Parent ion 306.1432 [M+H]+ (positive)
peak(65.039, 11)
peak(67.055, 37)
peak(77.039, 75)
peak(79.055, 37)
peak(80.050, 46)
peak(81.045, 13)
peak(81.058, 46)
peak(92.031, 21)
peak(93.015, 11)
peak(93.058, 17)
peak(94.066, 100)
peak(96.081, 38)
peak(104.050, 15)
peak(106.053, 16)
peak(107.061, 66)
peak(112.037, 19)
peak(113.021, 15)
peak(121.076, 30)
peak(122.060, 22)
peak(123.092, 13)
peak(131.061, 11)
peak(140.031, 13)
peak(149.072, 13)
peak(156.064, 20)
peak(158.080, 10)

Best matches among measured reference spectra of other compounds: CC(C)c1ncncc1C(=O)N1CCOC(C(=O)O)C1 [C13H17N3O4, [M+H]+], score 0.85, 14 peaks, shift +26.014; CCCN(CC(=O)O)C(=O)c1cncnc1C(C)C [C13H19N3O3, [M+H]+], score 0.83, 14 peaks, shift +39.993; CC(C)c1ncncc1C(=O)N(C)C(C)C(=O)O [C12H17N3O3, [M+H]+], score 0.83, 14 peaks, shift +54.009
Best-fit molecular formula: C13H18F3N3O2
Fragment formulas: 156.064 C5H9F3NO+, 121.076 C7H9N2+, 112.037 C3H5F3N+, 107.061 C6H7N2+, 106.053 C6H6N2+
Unsaturation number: 5
Structural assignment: CCN(CC(O)C(F)(F)F)C(=O)c1cncnc1C(C)C
Instrument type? Bruker timsTOF Pro 2
Collision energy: 60 eV
CCS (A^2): 166.7
